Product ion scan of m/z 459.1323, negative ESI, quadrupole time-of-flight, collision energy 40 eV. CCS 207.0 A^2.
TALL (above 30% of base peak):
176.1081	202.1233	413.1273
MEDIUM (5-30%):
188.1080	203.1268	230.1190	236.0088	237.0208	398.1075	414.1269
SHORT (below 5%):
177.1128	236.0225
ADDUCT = [M+HCOO]-
FORMULA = C22H23ClN2O4
NAME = 1-(3-chloro-4-methoxyphenyl)-3-[4-(4-hydroxyphenyl)piperidin-1-yl]pyrrolidine-2,5-dione
SMILES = O=C1C(N2CCC(c3ccc(O)cc3)CC2)CC(=O)N1c1ccc(OC)c(Cl)c1
